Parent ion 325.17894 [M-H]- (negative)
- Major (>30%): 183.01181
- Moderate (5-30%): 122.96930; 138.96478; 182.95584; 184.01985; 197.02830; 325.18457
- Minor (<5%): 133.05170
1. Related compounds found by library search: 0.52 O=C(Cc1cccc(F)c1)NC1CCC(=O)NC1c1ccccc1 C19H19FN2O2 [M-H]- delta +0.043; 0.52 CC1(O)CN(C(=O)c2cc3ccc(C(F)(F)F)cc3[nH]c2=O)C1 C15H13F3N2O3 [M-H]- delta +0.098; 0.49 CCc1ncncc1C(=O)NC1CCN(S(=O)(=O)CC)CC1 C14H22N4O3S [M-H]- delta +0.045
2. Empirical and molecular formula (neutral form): C17H22N6O
3. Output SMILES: Cc1nnc2ccc(NCC(c3ccco3)N3CCCCC3)nn12
4. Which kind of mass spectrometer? Orbitrap ID-X
5. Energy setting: NCE 60
